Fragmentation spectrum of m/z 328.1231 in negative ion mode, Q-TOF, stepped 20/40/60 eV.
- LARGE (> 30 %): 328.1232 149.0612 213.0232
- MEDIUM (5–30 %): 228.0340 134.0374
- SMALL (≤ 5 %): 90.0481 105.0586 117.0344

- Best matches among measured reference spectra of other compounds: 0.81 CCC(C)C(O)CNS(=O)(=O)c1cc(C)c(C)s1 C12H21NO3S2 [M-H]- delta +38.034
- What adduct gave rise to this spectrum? [M-H]-
- Possible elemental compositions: C10H22Cl2FN7 (+1.8 ppm), C15H23NO5S (+2.1 ppm), C13H26ClFNO3P (-5.8 ppm), C13H20ClF4N3 (+6.6 ppm), C10H21F2N5O3S (-8.9 ppm); 45 CHNOPSFCl formulas within 10 ppm
- Which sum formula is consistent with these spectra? C15H23NO5S
- In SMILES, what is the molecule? C(C)(C)(O)C(C)(C)NS(=O)(=O)c1cccc(C(=O)OC)c1C
